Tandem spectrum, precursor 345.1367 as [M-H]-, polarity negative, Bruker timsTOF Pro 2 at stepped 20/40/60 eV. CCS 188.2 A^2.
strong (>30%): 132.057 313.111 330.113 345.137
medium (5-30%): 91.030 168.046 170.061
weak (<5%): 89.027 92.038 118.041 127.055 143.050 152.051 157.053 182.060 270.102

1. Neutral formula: C20H18N4O2
2. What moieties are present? amide; methoxy; benzene ring; pyridine
3. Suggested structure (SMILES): COc1ccc2ccccc2c1CNC(=O)c1ccc2nnc(C)n2c1
